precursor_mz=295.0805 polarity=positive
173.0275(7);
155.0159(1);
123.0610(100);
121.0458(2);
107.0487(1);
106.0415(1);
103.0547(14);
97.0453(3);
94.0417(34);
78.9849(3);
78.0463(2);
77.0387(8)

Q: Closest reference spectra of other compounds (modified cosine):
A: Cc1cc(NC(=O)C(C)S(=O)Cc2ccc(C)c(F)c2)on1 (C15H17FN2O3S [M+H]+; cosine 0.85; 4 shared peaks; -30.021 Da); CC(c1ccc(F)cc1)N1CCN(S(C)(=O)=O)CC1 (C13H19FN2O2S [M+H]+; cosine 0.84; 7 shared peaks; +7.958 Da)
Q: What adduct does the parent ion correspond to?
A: [M+H]+
Q: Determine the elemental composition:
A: C15H15FO3S
Q: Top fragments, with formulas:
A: 173.0275 C7H9O3S+; 123.0610 C8H8F+; 103.0547 C8H7+; 94.0417 C6H6O+; 77.0387 C6H5+
Q: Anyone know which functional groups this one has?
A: sulfone, benzene ring, aryl fluoride
Q: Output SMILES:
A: c1(OCc2cc(F)ccc2C)ccc(S(C)(=O)=O)cc1
Q: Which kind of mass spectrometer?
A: Bruker timsTOF Pro 2
Q: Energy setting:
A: 40 eV
Q: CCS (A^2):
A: 172.6
